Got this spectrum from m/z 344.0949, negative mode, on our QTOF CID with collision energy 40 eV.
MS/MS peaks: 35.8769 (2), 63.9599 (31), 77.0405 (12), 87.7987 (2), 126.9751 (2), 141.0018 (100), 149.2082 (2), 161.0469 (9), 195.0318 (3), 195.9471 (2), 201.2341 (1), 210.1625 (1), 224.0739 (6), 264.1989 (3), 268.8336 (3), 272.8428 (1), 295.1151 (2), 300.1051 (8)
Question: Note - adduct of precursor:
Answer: [M-H]-
Question: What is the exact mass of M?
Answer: 345.1035
Question: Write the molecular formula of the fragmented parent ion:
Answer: C18H18NO4S-
Question: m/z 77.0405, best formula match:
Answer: C6H5-
Question: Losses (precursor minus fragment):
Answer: CO2 (carbon dioxide) to 300.1051
Question: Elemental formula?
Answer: C18H19NO4S
Question: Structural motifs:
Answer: carboxylic acid; sulfonamide; benzene ring; piperidine
Question: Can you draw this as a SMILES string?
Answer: O=C(O)C1(c2ccccc2)CCN(S(=O)(=O)c2ccccc2)CC1
